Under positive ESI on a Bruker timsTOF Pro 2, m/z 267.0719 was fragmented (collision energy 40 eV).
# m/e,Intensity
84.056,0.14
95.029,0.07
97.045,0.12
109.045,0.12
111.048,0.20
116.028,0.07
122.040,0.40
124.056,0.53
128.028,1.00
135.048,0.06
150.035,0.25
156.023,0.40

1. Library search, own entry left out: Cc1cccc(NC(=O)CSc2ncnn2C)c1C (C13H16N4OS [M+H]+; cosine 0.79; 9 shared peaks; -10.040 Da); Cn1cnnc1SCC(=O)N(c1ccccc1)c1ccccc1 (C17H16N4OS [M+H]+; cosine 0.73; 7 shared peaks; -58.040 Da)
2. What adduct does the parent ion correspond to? [M+H]+
3. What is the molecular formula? C11H11FN4OS
4. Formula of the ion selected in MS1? C11H12FN4OS+
5. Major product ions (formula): 156.023 C5H6N3OS+; 128.028 C4H6N3S+; 124.056 C7H7FN+
6. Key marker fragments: 109.045 = fluorobenzyl
7. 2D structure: Cn1cnnc1SCC(=O)Nc1ccc(F)cc1
8. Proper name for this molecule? N-(4-fluorophenyl)-2-[(4-methyl-4H-1,2,4-triazol-3-yl)sulfanyl]acetamide
